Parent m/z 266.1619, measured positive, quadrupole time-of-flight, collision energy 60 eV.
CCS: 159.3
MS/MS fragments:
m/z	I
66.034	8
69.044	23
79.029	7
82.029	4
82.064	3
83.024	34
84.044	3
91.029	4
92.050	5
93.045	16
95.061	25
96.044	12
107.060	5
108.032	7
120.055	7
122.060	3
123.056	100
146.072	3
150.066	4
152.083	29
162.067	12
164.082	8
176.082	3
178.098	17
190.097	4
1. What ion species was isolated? [M+H]+
2. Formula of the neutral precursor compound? C12H19N5O2
3. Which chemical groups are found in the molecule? methoxy; aniline nitrogen; urea; piperidine; pyrimidine
4. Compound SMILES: COc1cc(C)nc(N2CCC(NC(N)=O)CC2)n1
